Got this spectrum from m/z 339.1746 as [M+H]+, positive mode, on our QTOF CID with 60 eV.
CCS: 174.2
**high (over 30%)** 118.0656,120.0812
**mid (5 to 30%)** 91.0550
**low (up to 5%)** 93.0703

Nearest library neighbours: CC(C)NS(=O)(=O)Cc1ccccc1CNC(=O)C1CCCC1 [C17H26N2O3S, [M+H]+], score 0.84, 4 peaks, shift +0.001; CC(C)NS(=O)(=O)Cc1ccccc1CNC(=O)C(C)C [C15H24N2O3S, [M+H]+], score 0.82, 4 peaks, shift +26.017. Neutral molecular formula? C17H26N2O3S. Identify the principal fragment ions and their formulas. 120.0812 C8H10N+, 118.0656 C8H8N+, 93.0703 C7H9+, 91.0550 C7H7+. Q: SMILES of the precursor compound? O=S(C)(=O)N(CC(=O)N1CC(C)(C)C1(C)C)c1ccccc1C.
